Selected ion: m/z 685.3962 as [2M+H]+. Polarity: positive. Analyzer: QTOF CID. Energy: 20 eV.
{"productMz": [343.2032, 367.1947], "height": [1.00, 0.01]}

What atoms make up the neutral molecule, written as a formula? C20H26N2O3. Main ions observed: 343.2032 C20H27N2O3+.
